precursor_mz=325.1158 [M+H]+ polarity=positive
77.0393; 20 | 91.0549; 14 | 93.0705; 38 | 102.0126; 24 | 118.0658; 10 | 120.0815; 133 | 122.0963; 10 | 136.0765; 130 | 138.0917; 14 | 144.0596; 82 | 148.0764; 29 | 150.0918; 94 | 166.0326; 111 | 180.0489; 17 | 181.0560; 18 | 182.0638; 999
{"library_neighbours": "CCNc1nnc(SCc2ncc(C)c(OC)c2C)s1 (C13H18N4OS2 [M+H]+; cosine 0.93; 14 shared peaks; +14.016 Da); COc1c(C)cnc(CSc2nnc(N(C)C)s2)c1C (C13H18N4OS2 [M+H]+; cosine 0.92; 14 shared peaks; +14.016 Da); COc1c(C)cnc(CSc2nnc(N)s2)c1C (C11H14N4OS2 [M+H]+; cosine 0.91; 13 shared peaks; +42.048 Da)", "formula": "C14H20N4OS2", "precursor_ion": "C14H21N4OS2+", "fragments": "182.0638 C9H12NOS+; 136.0765 C8H10NO+; 120.0815 C8H10N+", "rdbe": "7", "groups": "methoxy, thioether, pyridine", "smiles": "c1(SCc2ncc(C)c(OC)c2C)nnc(NCCC)s1", "instrument": "Bruker timsTOF Pro 2", "collision_energy": "40 eV", "ccs": "177.6"}
